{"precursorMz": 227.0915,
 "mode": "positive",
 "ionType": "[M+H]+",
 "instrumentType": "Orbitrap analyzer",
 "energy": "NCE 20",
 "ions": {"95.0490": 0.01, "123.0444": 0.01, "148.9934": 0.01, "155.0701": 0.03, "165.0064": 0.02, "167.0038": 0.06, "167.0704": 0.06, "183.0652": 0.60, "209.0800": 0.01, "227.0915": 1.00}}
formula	C11H14O5
smiles	Cc1c(O)c2c(oc1=O)C(C)(O)C(C)OC2
